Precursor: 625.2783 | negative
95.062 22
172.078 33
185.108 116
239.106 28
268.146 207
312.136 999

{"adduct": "[2M-H]-", "formula": "C17H19N3O3", "precursor_ion": "C34H37N6O6-", "rdbe": "10", "smiles": "Cc1cc(C)n(Cc2ccc(C(=O)NC3(C(=O)O)CC3)cc2)n1", "instrument": "Bruker timsTOF Pro 2", "collision_energy": "40 eV", "ccs": "257.5"}
